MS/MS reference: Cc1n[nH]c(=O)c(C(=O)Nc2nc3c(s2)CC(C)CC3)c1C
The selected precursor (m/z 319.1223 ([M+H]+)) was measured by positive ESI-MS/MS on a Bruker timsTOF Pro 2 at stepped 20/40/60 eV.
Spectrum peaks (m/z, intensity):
# M/Z	Rel. Int.	assignment
319.123	1000	C15H19N4O2S+
169.080	695	C8H13N2S+
151.051	332	C7H7N2O2+
127.033	103	C5H7N2S+
95.050	72
301.112	43	C15H17N4OS+
77.040	36
CCS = 174.4
